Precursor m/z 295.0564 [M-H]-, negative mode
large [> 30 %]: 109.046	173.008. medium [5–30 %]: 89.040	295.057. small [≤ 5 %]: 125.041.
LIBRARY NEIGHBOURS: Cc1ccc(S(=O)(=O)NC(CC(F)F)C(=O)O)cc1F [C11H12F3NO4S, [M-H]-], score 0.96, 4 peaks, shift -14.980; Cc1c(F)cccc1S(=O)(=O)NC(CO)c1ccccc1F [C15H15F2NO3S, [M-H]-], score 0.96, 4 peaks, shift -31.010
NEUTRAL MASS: 296.0631
CANDIDATE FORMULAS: C13H10F6O (+0.3 ppm), C13H13FN2O3S (+2.0 ppm), C13H16ClF3S (+7.9 ppm); 58 CHNOPSFCl formulas within 10 ppm
FORMULA: C13H13FN2O3S
FRAGMENTS: 173.008 C7H6FO2S-, 109.046 C7H6F-, 89.040 C7H5-
SMILES: Cc1ccc(S(=O)(=O)Nc2nocc2C2CC2)cc1F
INSTRUMENT: Bruker timsTOF Pro 2
COLLISION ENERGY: 20/40/60 eV combined
CCS: 166.4
